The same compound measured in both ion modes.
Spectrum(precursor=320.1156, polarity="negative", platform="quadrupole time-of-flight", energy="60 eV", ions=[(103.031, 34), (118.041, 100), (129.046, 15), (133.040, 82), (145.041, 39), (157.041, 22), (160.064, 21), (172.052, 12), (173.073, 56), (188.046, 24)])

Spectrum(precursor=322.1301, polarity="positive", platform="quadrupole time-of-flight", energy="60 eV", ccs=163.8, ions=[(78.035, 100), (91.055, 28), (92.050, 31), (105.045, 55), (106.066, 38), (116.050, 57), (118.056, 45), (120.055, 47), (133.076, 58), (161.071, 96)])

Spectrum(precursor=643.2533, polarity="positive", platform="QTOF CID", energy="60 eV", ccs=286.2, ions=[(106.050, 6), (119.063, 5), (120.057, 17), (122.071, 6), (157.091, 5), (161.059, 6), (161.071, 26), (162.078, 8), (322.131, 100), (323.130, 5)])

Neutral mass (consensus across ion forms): 321.1229 from 320.1156 as [M-H]-; 321.1228 from 322.1301 as [M+H]+; 321.1230 from 643.2533 as [2M+H]+
Q: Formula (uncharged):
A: C17H15N5O2
Q: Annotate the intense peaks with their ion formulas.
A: from the [M+H]+ precursor, 161.071 C9H9N2O+; 133.076 C8H9N2+; 116.050 C8H6N+; 105.045 C6H5N2+; 78.035 C5H4N+
Q: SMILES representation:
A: Cc1[nH]c(=O)c(C#N)c(C)c1CCc1nc(-c2ccccn2)no1
